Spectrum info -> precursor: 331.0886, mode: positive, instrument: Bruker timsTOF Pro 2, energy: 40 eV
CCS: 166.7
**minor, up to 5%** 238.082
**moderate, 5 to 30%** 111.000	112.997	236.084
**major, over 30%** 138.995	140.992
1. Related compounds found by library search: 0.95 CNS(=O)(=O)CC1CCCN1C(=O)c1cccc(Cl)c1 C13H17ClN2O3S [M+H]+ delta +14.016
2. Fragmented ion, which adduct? [M+H]+
3. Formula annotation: C14H19ClN2O3S
4. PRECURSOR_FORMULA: C14H20ClN2O3S+
5. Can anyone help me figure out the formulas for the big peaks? 236.084 C13H15ClNO+, 138.995 C7H4ClO+, 111.000 C6H4Cl+
6. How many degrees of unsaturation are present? 6
7. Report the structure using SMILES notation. CS(=O)(=O)NCC1CCCCN1C(=O)c1ccccc1Cl
